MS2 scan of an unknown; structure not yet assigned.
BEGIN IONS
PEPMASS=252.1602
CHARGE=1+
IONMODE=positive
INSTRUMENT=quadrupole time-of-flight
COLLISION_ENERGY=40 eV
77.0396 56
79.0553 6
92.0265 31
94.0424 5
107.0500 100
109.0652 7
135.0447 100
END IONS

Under [M+H]+, neutral M equals 252.1602 - 1.0073 = 251.1529 Da.
Exam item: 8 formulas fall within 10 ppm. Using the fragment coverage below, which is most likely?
C7H21N7OS +0.4 ppm, 35%
C14H21NO3 +3.1 ppm, 100%
C9H22ClN5O +6.5 ppm, 45%
C12H18FN5 -6.8 ppm, 67%
C7H18FN7O2 +9.2 ppm, 65%
Peak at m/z 135.0447: consistent with C8H7O2+ from C14H21NO3, impossible for C12H18FN5.
Taking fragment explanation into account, C14H21NO3 ranks highest (+3.1 ppm; RDBE 5).
Product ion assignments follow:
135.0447 C8H7O2+, loss of C6H15NO; methylenedioxybenzyl or methoxybenzoyl
109.0652 C7H9O+, loss of C7H13NO2
107.0500 C7H7O+, loss of C7H15NO2
92.0265 C6H4O+, loss of C8H18NO2
77.0396 C6H5+, loss of C8H17NO3; phenyl
Rough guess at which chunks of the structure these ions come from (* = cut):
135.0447 *C(=O)c1cccc(OC)c1
109.0652 *c1cccc(OC)c1
107.0500 *c1cccc(OC)c1
92.0265 *Oc1cccc(*)c1
Conclusion: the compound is COc1cccc(C(=O)NC(CO)CC(C)C)c1, formula C14H21NO3.
